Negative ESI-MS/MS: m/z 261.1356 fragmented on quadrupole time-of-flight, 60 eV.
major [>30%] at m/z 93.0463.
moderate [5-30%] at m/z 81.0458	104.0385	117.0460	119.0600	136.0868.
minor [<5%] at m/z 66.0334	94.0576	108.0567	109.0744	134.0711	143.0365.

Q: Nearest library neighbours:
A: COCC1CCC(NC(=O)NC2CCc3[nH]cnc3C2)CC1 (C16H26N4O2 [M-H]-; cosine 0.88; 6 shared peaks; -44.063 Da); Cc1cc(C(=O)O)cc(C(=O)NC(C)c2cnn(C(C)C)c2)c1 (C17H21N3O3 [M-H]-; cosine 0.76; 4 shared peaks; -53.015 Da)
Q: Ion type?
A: [M-H]-
Q: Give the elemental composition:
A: C13H18N4O2
Q: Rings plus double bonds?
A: 7
Q: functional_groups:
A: urea, imidazole
Q: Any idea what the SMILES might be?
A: O=C(NC1CCc2[nH]cnc2C1)NC1C2COCC21
Q: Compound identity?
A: 3-[(1R,5S,6R)-3-oxabicyclo[3.1.0]hexan-6-yl]-1-(4,5,6,7-tetrahydro-1H-1,3-benzodiazol-5-yl)urea
